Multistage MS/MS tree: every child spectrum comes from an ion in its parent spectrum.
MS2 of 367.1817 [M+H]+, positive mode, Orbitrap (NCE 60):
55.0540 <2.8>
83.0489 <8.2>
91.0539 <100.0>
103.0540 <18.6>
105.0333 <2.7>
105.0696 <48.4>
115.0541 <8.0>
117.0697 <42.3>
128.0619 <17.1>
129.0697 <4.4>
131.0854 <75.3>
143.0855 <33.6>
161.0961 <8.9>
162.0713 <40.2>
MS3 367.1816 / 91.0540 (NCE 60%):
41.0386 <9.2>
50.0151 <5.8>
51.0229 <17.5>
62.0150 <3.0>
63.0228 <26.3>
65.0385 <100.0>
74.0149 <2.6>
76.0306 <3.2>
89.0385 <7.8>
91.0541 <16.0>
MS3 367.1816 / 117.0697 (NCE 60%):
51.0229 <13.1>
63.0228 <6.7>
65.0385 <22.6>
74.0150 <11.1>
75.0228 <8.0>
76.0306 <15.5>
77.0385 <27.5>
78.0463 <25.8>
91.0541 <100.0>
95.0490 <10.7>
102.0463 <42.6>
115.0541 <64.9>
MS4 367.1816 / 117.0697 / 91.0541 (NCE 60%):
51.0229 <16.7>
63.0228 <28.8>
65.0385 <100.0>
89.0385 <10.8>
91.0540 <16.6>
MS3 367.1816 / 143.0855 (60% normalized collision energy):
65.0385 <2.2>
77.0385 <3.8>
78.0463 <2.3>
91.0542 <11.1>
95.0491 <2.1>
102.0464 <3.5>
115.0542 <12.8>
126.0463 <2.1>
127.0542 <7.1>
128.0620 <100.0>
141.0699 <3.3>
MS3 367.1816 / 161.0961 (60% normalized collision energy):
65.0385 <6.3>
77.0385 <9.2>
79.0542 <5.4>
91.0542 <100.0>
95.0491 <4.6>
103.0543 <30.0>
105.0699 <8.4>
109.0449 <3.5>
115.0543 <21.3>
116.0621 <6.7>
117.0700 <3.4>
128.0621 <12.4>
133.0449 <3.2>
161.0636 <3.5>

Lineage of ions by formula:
C22H24FN2O2+, minus C15H17FN2O2 gives C7H7+
C22H24FN2O2+, minus C13H15FN2O2 gives C9H9+, minus C2H2 gives C7H7+
C22H24FN2O2+, minus C11H13FN2O2 gives C11H11+
C22H24FN2O2+, minus C11H11FN2O gives C11H13O+
Question: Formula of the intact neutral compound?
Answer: C22H23FN2O2
Question: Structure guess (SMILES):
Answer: O=C(NCCc1c[nH]c2ccc(F)cc12)C1(c2ccccc2)CCOCC1
Question: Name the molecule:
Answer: N-[2-(5-fluoro-1H-indol-3-yl)ethyl]-4-phenyltetrahydro-2H-pyran-4-carboxamide
